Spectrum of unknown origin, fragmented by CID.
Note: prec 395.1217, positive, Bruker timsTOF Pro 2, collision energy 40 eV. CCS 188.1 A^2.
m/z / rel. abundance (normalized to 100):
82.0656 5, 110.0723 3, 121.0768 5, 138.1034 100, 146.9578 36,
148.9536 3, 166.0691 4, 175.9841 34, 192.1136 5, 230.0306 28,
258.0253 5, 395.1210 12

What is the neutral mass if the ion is [M+H]+? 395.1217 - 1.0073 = 394.1144 Da.
Formula: C17H22N4O3S2, +2.8 ppm, RDBE 9 (one of 185 candidates at 10 ppm).
Fragment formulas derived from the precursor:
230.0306 C9H12NO2S2+, loss of C8H11N3O
192.1136 C10H14N3O+, loss of C7H9NO2S2
175.9841 C5H6NO2S2+, loss of C12H17N3O
146.9578 C4H3O2S2+, loss of C13H20N4O
138.1034 C7H12N3+, loss of C10H11NO3S2
Rough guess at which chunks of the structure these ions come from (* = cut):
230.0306 *C1CCN(S(=O)(=O)c2cccs2)CC1
146.9578 *S(=O)(=O)c1cccs1
138.1034 *Nc1c2c(nn1C)CCC2
Compound: Cn1nc2c(c1NC(=O)C1CCN(S(=O)(=O)c3cccs3)CC1)CCC2; Formula: C17H22N4O3S2
